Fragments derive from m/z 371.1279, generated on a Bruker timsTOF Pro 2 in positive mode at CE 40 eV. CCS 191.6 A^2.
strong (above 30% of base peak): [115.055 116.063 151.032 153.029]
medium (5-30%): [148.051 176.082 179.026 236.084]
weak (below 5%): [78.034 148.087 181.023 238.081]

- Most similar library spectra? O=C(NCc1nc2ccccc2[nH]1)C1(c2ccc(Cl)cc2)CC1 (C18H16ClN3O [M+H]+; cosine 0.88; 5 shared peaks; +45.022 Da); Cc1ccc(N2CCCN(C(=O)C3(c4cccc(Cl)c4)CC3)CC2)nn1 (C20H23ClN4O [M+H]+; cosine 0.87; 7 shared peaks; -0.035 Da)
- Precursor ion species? [M+H]+
- Empirical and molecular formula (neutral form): C19H19ClN4O2
- Assign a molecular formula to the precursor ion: C19H20ClN4O2+
- Which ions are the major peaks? 236.084 C13H15ClNO+, 179.026 C10H8ClO+, 176.082 C9H10N3O+, 151.032 C9H8Cl+, 148.051 C7H6N3O+, 116.063 C9H8+, 115.055 C9H7+
- Structure, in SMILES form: O=C(NCCCn1nc2ccccn2c1=O)C1(c2cccc(Cl)c2)CC1
